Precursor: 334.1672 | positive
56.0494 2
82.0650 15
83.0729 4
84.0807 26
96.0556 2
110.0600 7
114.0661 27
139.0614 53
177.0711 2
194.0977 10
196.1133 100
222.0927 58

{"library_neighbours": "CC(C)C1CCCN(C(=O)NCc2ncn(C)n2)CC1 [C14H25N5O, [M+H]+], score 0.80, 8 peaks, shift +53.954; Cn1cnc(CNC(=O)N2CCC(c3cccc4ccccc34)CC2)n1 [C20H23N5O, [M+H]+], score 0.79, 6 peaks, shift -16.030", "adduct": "[M+H]+", "formula": "C16H20FN5O2", "groups": "urea, benzene ring, pyrrolidine, aryl fluoride", "smiles": "Cn1cnc(CNC(=O)N2CCCC2COc2ccc(F)cc2)n1", "instrument": "Orbitrap ID-X", "collision_energy": "NCE 30"}
